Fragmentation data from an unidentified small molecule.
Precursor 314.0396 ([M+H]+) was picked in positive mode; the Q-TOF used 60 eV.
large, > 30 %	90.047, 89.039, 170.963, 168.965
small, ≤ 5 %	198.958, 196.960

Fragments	196.960 C8H6BrO+, 168.965 C7H6Br+, 90.047 C7H6+, 89.039 C7H5+
Formula	C13H16BrNO3
Groups	carboxylic acid; amide; benzene ring; aryl bromide
Smiles	CCCN(CC(=O)O)C(=O)c1cc(C)cc(Br)c1
